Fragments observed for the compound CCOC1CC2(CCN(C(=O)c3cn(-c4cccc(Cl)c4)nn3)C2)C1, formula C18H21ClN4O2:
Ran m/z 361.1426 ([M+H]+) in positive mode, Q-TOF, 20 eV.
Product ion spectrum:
91.0554 69
93.0708 194
107.0501 99
108.0818 390
110.0971 235
136.0768 251
154.1239 695
156.1392 222
178.0063 812
180.0221 999
207.0330 62
261.0799 140
287.0960 220
305.1423 238
333.1379 815
361.1446 200
